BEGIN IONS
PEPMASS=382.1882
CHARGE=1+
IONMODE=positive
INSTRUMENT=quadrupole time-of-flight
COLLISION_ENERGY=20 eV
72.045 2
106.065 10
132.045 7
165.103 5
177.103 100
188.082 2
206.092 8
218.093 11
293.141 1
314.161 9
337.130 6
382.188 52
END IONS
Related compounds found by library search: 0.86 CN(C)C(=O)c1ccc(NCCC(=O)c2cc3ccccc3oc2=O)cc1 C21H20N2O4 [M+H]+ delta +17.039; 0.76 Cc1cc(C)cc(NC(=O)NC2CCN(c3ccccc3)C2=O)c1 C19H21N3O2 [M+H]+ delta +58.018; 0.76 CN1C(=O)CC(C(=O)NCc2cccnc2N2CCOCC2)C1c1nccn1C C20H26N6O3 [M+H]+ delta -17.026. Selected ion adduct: [M+H]+. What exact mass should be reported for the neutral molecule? 381.1801. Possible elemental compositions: C11H25FN9O3P (+1.9 ppm), C18H28N3O4P (-2.1 ppm), C20H23N5O3 (+2.2 ppm), C15H29FN3O5P (-5.1 ppm); 60 CHNOPSFCl formulas within 10 ppm. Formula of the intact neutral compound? C20H23N5O3. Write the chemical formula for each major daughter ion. 218.093 C11H12N3O2+; 177.103 C10H13N2O+; 106.065 C7H8N+. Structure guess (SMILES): CN(C)C(=O)Nc1ccc(CNC(=O)c2ccnc(NC(=O)C3CC3)c2)cc1.
